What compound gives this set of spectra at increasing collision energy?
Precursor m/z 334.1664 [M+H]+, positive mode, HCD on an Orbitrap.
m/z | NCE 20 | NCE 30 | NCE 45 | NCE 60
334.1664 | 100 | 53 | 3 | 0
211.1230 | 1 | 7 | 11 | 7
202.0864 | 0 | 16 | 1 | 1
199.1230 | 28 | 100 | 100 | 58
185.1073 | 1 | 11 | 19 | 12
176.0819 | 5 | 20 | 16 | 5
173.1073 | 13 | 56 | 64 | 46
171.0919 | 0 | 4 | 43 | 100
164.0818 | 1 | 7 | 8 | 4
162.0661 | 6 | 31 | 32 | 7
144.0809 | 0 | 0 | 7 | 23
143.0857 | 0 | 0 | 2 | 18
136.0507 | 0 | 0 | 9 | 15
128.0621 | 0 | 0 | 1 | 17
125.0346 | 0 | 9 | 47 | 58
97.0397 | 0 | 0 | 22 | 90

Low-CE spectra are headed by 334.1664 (C19H20N5O+); high-CE spectra are headed by 171.0919 (C11H11N2+).
fragments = 211.1230 C14H15N2+; 199.1230 C13H15N2+; 185.1073 C12H13N2+; 176.0819 C9H10N3O+; 173.1073 C11H13N2+; 171.0919 C11H11N2+; 162.0661 C8H8N3O+; 136.0507 C6H6N3O+
formula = C19H19N5O
smiles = Cc1ccc(-c2cc3n(n2)CCCN(C(=O)c2cnccn2)C3)cc1
name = 2-[2-(4-METHYLPHENYL)-4H,5H,6H,7H,8H-PYRAZOLO[1,5-A][1,4]DIAZEPINE-5-CARBONYL]PYRAZINE
